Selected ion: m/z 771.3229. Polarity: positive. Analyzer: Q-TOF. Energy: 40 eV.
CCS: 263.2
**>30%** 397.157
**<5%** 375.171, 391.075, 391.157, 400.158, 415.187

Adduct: [2M+Na]+
Formula: C20H26N2O3S
